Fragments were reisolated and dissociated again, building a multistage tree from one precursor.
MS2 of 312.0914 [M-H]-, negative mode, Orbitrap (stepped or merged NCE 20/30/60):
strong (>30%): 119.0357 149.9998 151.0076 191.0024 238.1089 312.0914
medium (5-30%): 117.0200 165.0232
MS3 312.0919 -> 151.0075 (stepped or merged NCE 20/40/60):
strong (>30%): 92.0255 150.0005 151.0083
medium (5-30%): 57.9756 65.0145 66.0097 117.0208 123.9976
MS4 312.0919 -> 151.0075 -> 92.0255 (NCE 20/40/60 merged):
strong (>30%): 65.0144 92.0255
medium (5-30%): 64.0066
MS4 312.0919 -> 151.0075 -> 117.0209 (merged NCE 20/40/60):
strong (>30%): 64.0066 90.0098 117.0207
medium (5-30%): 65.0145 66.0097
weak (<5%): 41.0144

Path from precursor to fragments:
C15H14N5OS- -(C10H11NO)-> C5H3N4S- -(CHNS)-> C4H2N3-
C15H14N5OS- -(C10H11NO)-> C5H3N4S- -(H2S)-> C5HN4-
FORMULA	C15H15N5OS
SMILES	Cc1cccc(C)c1NC(=O)CSc1ncnc2nc[nH]c12
